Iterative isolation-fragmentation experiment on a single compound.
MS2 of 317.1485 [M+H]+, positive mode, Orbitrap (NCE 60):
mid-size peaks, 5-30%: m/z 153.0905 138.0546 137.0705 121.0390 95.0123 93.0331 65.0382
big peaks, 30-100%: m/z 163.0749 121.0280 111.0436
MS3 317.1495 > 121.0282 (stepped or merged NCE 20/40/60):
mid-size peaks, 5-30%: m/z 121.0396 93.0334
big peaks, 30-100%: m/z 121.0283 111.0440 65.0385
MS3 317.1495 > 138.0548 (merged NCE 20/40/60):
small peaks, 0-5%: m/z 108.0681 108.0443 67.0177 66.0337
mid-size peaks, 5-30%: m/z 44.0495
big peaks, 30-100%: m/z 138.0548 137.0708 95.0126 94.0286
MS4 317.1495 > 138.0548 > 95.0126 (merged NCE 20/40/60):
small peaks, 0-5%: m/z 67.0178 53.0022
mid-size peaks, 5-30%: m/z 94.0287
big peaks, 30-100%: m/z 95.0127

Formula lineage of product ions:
C17H21N2O4+ -(C10H16N2O2)-> C7H5O2+
C17H21N2O4+ -(C10H13NO2)-> C7H8NO2+ -(C2H5N)-> C5H3O2+
- Composition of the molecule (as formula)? C17H20N2O4
- Tentative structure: CCCOc1cccc(C(=O)NCCNC(=O)c2ccco2)c1
